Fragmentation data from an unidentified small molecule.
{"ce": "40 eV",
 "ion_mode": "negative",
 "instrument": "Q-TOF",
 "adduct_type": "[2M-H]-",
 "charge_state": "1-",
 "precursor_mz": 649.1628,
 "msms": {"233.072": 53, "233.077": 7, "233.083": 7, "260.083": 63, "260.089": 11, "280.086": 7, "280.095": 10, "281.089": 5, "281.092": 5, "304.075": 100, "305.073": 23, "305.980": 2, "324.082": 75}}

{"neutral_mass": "325.0863", "formula": "C17H12FN3O3", "rdbe": "13", "name": "4-fluoro-3-[3-(1H-pyrazol-1-yl)benzamido]benzoic acid", "smiles": "O=C(O)c1ccc(F)c(NC(=O)c2cccc(-n3cccn3)c2)c1"}
